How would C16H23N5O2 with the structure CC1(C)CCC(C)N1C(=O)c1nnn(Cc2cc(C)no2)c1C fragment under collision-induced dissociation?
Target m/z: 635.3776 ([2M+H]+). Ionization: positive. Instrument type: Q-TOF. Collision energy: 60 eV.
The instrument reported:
96.046; 23 / 97.053; 13 / 97.102; 46 / 135.058; 27 / 136.040; 10 / 151.122; 10 / 177.066; 29 / 205.074; 100 / 222.099; 50 / 248.115; 32 / 318.194; 14
CCS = 237.9
